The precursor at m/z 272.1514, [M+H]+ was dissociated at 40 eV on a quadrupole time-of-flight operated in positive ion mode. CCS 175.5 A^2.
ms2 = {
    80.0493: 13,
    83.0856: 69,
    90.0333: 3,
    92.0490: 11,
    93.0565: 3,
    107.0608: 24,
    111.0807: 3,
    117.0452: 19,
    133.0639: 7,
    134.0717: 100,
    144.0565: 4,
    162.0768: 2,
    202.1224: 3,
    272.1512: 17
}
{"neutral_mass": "271.1433", "precursor_ion": "C14H18N5O+", "fragments": "92.0490 C6H6N+; 83.0856 C6H11+; 80.0493 C5H6N+", "formula": "C14H17N5O", "rdbe": "9", "groups": "amide; benzene ring", "smiles": "n1cn(-c2cccc(NC(=O)C3CCCCC3)c2)nn1", "name": "N-[3-(1H-1,2,3,4-tetrazol-1-yl)phenyl]cyclohexanecarboxamide"}
